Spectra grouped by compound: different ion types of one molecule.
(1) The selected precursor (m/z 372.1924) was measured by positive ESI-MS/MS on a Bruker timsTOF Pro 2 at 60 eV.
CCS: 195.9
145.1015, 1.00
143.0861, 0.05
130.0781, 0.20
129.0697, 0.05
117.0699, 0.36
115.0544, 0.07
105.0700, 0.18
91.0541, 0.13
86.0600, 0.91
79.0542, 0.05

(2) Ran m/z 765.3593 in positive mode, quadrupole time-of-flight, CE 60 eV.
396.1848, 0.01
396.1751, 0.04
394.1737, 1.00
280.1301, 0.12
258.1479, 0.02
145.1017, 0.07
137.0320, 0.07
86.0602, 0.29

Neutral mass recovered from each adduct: 371.1851 from 372.1924 as [M+H]+, 371.1850 from 765.3593 as [2M+Na]+.
FORMULA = C20H25N3O4
FRAGMENTS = from the [M+H]+ precursor, 145.1015 C11H13+; 130.0781 C10H10+; 117.0699 C9H9+; 105.0700 C8H9+; 86.0600 C4H8NO+
SMILES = COCc1nc(C2COCCN2C(=O)Cc2ccc3c(c2)CCCC3)no1
